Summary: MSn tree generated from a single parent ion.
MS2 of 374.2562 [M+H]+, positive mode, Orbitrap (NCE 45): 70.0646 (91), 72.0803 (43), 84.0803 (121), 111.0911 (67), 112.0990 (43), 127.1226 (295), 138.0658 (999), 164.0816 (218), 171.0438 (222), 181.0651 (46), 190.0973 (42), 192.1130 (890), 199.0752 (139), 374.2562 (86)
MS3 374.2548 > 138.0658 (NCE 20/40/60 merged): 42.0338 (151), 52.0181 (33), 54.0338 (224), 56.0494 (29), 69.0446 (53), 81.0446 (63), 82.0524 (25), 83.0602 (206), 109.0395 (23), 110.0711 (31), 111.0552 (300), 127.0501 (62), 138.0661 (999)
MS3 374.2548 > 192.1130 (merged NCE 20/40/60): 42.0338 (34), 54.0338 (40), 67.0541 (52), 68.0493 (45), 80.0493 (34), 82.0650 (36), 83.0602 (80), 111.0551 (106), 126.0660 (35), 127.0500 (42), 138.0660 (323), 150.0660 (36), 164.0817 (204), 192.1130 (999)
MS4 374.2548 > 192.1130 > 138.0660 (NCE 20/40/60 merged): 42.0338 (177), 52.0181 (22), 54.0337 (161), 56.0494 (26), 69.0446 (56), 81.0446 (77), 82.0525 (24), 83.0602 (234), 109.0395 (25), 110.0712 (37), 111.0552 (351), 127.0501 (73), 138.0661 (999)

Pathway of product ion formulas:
C20H32N5O2+ -(C14H24N2O)-> C6H8N3O+
C20H32N5O2+ -(C10H18N2O)-> C10H14N3O+ -(C4H6)-> C6H8N3O+
FORMULA: C20H31N5O2
SMILES: CCN1CCN(CC#CCOC2CCN(c3nccn(C)c3=O)CC2)CC1
